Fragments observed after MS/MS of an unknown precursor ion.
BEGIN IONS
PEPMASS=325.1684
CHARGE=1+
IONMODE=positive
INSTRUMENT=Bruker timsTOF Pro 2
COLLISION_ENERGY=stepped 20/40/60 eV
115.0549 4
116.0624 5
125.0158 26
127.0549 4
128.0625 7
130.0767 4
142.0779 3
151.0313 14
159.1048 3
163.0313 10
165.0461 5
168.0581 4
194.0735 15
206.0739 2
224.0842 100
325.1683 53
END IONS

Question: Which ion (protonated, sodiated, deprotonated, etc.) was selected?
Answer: [M+H]+
Question: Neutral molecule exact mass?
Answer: 324.1605
Question: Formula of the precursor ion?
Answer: C17H26ClN2O2+
Question: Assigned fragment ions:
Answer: 224.0842 C12H15ClNO+; 194.0735 C11H13ClN+; 125.0158 C7H6Cl+
Question: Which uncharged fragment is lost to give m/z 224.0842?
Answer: C5H11NO
Question: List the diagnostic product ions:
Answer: 125.0158 = chlorobenzyl
Question: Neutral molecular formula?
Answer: C17H25ClN2O2
Question: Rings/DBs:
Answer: 6
Question: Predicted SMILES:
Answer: CC(C)NC(=O)CCN1CC(CO)C(c2ccc(Cl)cc2)C1
